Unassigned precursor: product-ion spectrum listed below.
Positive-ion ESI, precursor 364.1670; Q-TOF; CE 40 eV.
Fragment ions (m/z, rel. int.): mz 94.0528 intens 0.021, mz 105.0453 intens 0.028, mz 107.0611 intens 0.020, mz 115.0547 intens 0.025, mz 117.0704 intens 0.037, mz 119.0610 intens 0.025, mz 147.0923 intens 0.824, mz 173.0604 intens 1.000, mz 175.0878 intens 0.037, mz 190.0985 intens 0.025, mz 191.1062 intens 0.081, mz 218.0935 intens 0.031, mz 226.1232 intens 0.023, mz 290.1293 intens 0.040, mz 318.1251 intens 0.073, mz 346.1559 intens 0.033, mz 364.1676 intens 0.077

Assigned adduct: [M+H]+. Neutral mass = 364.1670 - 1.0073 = 363.1597 Da.
Got 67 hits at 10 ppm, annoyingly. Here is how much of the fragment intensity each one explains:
C18H22FN3O4 +0.8 ppm, 97%
C14H21N9OS +2.1 ppm, 98%
C13H26ClN7OS -3.0 ppm, 89%
C21H21N3O3 +3.9 ppm, 100%
C18H25N3O3S -5.3 ppm, 94%
On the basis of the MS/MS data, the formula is C21H21N3O3 (+3.9 ppm; 13 rings and double bonds).
Annotated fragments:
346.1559 C21H20N3O2+, loss of water (H2O)
318.1251 C19H16N3O2+, loss of C2H6O
290.1293 C18H16N3O+, loss of C3H6O2
218.0935 C11H12N3O2+, loss of C10H10O
175.0878 C10H11N2O+, loss of C11H11NO2
173.0604 C11H9O2+, loss of C10H13N3O
147.0923 C9H11N2+, loss of C12H11NO3
117.0704 C9H9+, loss of C12H13N3O3
Annotated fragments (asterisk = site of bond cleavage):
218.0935 *C(=O)NC1CCCN(c2cccnc2)C1=O
175.0878 *C1CCCN(c2cccnc2)C1=O
173.0604 *C(=O)c1oc2c(C)cccc2c1C
Spectrum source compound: Cc1c(C(=O)NC2CCCN(c3cccnc3)C2=O)oc2c(C)cccc12, C21H21N3O3.
Other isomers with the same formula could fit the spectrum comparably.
